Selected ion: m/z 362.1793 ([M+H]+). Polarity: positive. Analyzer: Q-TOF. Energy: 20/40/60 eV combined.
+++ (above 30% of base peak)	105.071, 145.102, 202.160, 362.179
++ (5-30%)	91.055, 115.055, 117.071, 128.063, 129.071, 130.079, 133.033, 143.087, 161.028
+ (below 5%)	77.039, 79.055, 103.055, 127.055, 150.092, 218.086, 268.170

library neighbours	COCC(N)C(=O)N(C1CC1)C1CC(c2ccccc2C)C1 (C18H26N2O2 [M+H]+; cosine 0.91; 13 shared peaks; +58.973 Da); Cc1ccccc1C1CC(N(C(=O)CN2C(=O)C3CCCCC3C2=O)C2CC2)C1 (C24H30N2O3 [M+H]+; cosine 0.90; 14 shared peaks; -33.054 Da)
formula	C20H27NO3S
diagnostic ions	91.055 = benzyl/tropylium
smiles	Cc1ccccc1C1CC(N(C(=O)CC2CCS(=O)(=O)C2)C2CC2)C1
name	N-cyclopropyl-2-(1,1-dioxo-1lambda6-thiolan-3-yl)-N-[3-(2-methylphenyl)cyclobutyl]acetamide
